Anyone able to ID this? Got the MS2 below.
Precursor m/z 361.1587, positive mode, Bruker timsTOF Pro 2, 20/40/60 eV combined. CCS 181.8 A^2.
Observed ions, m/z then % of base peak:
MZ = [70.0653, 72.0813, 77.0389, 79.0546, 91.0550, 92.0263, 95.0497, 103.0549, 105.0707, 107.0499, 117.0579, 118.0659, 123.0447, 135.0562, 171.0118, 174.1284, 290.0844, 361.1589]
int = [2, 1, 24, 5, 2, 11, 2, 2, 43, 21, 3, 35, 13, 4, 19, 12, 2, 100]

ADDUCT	[M+H]+
DIAGNOSTIC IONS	91.0550 = benzyl/tropylium, 77.0389 = phenyl
FORMULA	C19H24N2O3S
RDBE	9
GROUPS	methoxy; tertiary amine; sulfonamide; benzene ring; pyrrolidine
SMILES	COc1ccc(S(=O)(=O)NCc2ccccc2CN2CCCC2)cc1
NAME	4-methoxy-N-({2-[(pyrrolidin-1-yl)methyl]phenyl}methyl)benzene-1-sulfonamide
